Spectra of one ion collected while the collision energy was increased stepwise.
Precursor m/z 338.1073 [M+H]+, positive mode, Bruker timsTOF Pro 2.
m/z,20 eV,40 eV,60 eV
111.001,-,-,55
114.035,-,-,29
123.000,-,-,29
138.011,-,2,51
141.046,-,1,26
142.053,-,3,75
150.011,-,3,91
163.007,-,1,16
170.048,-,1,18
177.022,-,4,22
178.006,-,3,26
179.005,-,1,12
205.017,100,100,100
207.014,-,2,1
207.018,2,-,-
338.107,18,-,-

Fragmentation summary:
177.022 C9H6ClN2+; 114.035 C5H5FNO+
Neutral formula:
C16H17ClFN3O2
Proposed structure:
O=C(c1cnn(-c2ccccc2Cl)c1)N1CCCOC(CF)C1
Library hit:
4-[1-(2-chlorophenyl)-1H-pyrazole-4-carbonyl]-2-(fluoromethyl)-1,4-oxazepane
